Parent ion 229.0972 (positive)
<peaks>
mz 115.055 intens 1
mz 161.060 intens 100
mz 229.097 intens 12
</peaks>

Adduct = [M+H]+
Formula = C13H12N2O2
Precursor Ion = C13H13N2O2+
Fragments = 161.060 C10H9O2+
Instrument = Orbitrap ID-X
Collision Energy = 20% (normalized)
